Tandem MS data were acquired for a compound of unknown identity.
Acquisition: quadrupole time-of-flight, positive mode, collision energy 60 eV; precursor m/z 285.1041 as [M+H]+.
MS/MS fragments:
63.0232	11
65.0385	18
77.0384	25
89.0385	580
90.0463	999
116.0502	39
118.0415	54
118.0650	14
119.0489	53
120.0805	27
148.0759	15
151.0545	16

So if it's [M+H]+, the molecule itself is 285.1041 - 1.0073 = 284.0968 Da.
Mass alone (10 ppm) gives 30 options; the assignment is C16H13FN2O2, error +2.5 ppm, RDBE 11.
Working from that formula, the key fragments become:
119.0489 C8H7O+, loss of C8H7FN2O
118.0415 C8H6O+, loss of C8H8FN2O
90.0463 C7H6+, loss of C9H8FN2O2
89.0385 C7H5+, loss of C9H9FN2O2
Explained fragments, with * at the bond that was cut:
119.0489 *Cc1cccc(C(*)=O)c1
118.0415 *Cc1cccc(C(*)=O)c1
90.0463 *Cc1cccc(*)c1
89.0385 *Cc1cccc(*)c1
The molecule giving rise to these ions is CNC(=O)c1cccc(COc2cccc(F)c2C#N)c1 (C16H13FN2O2).
